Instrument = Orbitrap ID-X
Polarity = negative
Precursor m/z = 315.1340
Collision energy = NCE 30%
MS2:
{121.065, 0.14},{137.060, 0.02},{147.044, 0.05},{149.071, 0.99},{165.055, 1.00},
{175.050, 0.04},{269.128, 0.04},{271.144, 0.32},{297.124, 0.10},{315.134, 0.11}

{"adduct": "[M-H]-", "precursor_ion": "C17H19N2O4-", "neutral_losses": "H2O (water) to 297.124; CO2 (carbon dioxide) to 271.144; CH2O2 (formic acid (or H2O + CO)) to 269.128", "formula": "C17H20N2O4", "rdbe": "9", "smiles": "c1cc(NC(C)=O)ccc1NC(=O)C1CC(C)=CCC1C(=O)O"}
